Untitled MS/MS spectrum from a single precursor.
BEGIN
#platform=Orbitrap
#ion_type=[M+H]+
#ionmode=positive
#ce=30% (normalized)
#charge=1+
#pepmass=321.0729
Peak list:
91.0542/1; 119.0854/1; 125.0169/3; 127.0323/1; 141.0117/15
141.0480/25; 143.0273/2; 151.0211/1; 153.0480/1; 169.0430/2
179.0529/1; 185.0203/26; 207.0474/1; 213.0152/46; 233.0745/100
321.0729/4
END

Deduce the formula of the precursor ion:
C15H17N2O2S2+
Can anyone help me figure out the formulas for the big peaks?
233.0745 C12H13N2OS+; 213.0152 C8H9N2OS2+; 185.0203 C7H9N2S2+
Anyone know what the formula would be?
C15H16N2O2S2
Top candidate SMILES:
COc1ccccc1C1SC(C)C(=O)N1c1ncc(C)s1
